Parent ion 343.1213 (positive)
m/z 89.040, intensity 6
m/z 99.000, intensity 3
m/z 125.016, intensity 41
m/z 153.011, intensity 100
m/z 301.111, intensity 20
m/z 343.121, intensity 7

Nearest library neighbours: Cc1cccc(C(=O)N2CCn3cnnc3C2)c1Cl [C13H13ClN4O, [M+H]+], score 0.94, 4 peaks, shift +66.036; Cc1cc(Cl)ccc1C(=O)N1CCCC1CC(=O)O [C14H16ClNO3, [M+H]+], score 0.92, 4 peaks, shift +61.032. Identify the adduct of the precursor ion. [M+H]+. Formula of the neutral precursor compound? C19H19ClN2O2. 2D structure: CC(=O)N1CCCN(C(=O)c2ccc(C)c(Cl)c2)c2ccccc21. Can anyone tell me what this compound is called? 1-[5-(3-chloro-4-methylbenzoyl)-2,3,4,5-tetrahydro-1H-1,5-benzodiazepin-1-yl]ethan-1-one. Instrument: Bruker timsTOF Pro 2. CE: 20/40/60 eV combined. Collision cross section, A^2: 177.4.
